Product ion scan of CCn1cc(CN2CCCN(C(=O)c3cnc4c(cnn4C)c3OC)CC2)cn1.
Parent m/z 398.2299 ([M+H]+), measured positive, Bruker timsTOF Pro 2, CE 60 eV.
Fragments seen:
81.045 ... 100 (C4H5N2+)
109.076 ... 94 (C6H9N2+)
132.056 ... 3 (C7H6N3+)
175.038 ... 4
190.062 ... 9 (C9H8N3O2+)
Ion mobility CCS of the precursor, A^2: 195.8
